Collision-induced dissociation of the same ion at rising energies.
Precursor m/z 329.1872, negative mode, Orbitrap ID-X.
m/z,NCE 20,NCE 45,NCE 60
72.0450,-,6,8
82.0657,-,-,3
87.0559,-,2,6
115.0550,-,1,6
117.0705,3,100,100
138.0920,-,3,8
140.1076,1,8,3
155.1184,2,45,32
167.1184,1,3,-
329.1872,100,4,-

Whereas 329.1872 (C19H25N2O3-) is the most intense fragment under gentle conditions, 117.0705 (C9H9-) prevails under harsh ones.
Adduct	[M-H]-
Fragments	155.1184 C8H15N2O-, 117.0705 C9H9-
Formula	C19H26N2O3
Smiles	CC(C(=O)NC1CCCC1)N1CC(C(=O)O)C(c2ccccc2)C1
